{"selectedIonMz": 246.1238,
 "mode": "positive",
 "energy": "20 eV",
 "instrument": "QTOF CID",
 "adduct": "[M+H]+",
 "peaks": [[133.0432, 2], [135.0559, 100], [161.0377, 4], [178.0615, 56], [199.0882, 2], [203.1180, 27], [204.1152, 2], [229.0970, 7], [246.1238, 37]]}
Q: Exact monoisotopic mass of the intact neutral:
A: 245.1164
Q: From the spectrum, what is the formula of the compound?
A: C13H15N3O2
Q: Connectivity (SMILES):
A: NC(=O)c1ccc2c(c1)[nH]c(=O)n2C1CCCC1
